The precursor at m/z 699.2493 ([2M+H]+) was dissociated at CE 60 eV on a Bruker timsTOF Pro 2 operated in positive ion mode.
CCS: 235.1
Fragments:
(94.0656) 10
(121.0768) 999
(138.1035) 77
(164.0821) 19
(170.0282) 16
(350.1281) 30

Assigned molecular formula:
C15H19N5O3S
Number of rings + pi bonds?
9
In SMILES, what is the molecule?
NS(=O)(=O)c1cccc(CNC(=O)NC2CCCc3cn[nH]c32)c1
